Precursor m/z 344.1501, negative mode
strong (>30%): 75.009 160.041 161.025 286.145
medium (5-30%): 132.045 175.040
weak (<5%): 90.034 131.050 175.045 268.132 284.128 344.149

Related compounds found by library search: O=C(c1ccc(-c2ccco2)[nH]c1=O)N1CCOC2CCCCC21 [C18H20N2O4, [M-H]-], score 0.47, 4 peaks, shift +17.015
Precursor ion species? [M-H]-
Molecular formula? C19H23NO5
Which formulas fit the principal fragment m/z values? 286.145 C17H20NO3-; 175.040 C10H7O3-; 161.025 C9H5O3-
Q: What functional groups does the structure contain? amide; alcohol; benzene ring
Structure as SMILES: O=C(COc1ccc2ccc(=O)oc2c1)NCCCC1CCCC1O
MS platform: Bruker timsTOF Pro 2
Which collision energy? stepped 20/40/60 eV
Collision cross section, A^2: 184.9
